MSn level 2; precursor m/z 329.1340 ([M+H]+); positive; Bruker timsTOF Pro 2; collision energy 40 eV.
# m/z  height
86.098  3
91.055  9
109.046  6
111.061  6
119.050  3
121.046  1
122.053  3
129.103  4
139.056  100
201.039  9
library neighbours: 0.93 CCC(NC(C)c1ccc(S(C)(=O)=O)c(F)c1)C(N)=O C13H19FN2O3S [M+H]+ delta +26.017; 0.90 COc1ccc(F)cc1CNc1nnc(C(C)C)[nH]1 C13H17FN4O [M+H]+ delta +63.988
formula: C15H21FN2O3S
fragments: 201.039 C9H10FO2S+; 129.103 C6H13N2O+; 109.046 C7H6F+
diagnostic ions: 109.046 = fluorobenzyl
smiles: CC(NC(=O)NCC1CCC1)c1ccc(S(C)(=O)=O)c(F)c1
name: 3-(cyclobutylmethyl)-1-[1-(3-fluoro-4-methanesulfonylphenyl)ethyl]urea
